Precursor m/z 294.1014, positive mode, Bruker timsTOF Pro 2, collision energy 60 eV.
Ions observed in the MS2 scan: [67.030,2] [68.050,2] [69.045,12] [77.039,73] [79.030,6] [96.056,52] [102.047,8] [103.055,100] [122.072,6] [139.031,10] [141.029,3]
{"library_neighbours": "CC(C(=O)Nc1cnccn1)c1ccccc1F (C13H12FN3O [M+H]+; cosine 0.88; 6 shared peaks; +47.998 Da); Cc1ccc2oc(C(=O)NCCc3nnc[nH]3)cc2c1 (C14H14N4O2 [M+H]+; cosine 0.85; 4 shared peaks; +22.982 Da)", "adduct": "[M+H]+", "candidate_formulas": "C10H17FN3O4P (+0.2 ppm), C9H19ClF3N3S (+0.3 ppm), C14H16ClN3O2 (+3.5 ppm), C12H12FN5O3 (+5.8 ppm); 37 CHNOPSFCl formulas within 10 ppm", "formula": "C14H16ClN3O2", "fragments": "103.055 C8H7+; 96.056 C4H6N3+; 77.039 C6H5+", "rdbe": "8", "groups": "ester, methoxy, benzene ring, pyrazole, aryl chloride", "smiles": "COC(=O)Cn1ccc(NC(C)c2ccccc2Cl)n1"}
